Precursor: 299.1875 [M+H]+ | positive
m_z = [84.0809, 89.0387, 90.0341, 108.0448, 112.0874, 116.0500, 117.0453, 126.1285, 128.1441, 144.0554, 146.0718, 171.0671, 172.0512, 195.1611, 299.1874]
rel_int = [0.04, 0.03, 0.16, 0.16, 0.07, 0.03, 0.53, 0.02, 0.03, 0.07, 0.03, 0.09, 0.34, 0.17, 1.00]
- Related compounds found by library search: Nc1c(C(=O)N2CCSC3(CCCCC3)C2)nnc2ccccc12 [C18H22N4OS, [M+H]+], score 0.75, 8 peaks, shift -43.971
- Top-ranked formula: C17H22N4O
- Output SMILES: CCC1CCCCCN1C(=O)c1nnc2ccccc2c1N
- Which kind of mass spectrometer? Bruker timsTOF Pro 2
- Energy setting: 20/40/60 eV combined
- Collision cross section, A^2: 172.2
